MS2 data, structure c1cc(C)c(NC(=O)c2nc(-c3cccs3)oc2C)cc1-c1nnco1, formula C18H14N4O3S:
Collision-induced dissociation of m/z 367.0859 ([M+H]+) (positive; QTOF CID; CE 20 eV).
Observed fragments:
over 30% at m/z 192.012 [C9H6NO2S+].
5 to 30% at m/z 194.009	339.091 [C17H15N4O2S+]	367.087 [C18H15N4O3S+].
CCS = 191.9
